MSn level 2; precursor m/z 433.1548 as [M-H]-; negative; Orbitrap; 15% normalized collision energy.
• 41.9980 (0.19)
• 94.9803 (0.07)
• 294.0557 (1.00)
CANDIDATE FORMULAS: C24H26F3O2P (-0.4 ppm), C14H24F5N6O2P (+0.5 ppm), C20H26N4O5S (-0.7 ppm), C25H26ClF3O (-0.8 ppm), C21H22N8OS (-3.8 ppm); 101 CHNOPSFCl formulas within 5 ppm
FORMULA: C20H26N4O5S
RDBE: 10
SMILES: CC1CCC(NC(=O)c2nnc(-c3ccc(S(=O)(=O)N4CCOCC4)cc3)o2)CC1
NAME: N-(4-METHYLCYCLOHEXYL)-5-[4-(MORPHOLINE-4-SULFONYL)PHENYL]-1,3,4-OXADIAZOLE-2-CARBOXAMIDE
